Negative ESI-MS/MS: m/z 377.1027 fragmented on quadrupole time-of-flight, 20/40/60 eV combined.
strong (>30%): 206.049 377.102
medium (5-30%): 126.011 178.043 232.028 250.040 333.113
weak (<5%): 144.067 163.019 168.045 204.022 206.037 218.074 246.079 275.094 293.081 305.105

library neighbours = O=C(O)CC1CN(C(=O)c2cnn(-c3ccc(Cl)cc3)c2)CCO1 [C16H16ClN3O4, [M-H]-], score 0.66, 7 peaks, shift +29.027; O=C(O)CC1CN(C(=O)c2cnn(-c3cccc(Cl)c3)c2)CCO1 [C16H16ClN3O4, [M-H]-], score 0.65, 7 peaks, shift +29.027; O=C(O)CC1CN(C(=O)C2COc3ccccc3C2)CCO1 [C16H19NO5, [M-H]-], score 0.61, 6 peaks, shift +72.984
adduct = [M-H]-
candidate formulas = C17H19ClN4O4 (+1.3 ppm), C16H19F4N2O2P (-5.4 ppm), C16H22ClF2N2O2P (+6.4 ppm), C18H22N2O3S2 (+7.4 ppm); 147 CHNOPSFCl formulas within 10 ppm
formula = C17H19ClN4O4
fragments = 333.113 C16H18ClN4O2-, 293.081 C13H14ClN4O2-, 232.028 C11H7ClN3O-, 206.049 C10H9ClN3-
smiles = CCc1c(C(=O)N2CCOC(CC(=O)O)C2)nnn1-c1cccc(Cl)c1
